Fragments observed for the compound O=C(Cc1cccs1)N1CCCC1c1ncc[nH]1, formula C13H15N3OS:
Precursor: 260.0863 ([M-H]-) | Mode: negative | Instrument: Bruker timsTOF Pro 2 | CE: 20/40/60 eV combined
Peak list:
s, >30%: 136.0876 [C7H10N3-] | m, 5-30%: 92.0246 [C4H2N3-], 108.0570 [C5H6N3-], 122.9900 [C6H3OS-] | w, <5%: 119.0607 [C7H7N2-], 134.0739 [C7H8N3-], 260.0841 [C13H14N3OS-]
CCS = 159.3
